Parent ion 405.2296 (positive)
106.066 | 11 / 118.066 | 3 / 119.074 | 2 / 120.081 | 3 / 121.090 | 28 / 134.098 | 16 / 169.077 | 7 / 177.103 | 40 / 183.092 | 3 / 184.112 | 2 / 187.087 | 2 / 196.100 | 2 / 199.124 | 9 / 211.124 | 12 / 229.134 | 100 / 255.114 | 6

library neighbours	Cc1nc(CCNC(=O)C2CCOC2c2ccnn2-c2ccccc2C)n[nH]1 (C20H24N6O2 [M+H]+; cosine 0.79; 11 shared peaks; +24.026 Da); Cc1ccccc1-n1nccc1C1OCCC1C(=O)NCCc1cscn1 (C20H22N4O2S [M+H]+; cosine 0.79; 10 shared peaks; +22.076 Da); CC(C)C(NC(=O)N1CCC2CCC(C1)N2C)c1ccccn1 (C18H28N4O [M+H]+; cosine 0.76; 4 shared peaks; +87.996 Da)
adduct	[M+H]+
formula	C24H28N4O2
rdbe	13
smiles	Cc1ccccc1-n1nccc1C1OCCC1C(=O)NCC(C)(C)c1ccncc1
instrument	Bruker timsTOF Pro 2
collision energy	40 eV
ccs	191.5
